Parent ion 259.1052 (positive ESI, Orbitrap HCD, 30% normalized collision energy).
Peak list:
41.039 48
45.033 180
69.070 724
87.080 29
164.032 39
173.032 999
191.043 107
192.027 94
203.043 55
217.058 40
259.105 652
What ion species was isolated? [M+H]+
Neutral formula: C12H13F3N2O
RDBE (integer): 6
Detected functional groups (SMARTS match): pyridine, trifluoromethyl
Assigned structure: CC(C)C1COC(c2ccc(C(F)(F)F)cn2)=N1
